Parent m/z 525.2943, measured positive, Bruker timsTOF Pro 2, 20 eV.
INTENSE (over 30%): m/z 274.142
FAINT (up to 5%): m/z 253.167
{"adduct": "[2M+Na]+", "formula": "C14H21NO3"}
